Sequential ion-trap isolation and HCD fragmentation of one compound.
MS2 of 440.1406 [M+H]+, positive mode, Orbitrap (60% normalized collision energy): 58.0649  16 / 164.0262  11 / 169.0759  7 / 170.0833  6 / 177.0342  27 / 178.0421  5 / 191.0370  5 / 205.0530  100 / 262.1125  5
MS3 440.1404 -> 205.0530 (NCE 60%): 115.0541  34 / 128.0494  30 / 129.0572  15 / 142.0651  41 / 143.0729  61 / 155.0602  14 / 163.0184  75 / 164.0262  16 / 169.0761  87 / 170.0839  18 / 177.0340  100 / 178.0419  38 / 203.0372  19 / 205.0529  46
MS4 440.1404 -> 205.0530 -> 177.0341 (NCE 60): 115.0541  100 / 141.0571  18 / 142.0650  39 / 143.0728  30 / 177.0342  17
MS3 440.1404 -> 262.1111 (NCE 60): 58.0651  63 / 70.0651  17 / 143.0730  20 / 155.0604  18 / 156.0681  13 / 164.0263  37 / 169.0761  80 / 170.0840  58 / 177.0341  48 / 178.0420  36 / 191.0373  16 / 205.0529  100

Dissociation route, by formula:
C23H24Cl2N5+ -(C12H14ClN3)-> C11H10ClN2+ -(CH2N)-> C10H8ClN+
C23H24Cl2N5+ -(C9H7ClN2)-> C14H17ClN3+
{"formula": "C23H23Cl2N5", "smiles": "CN(CCNc1ccnc2cc(Cl)ccc12)CCNc1ccnc2cc(Cl)ccc12"}
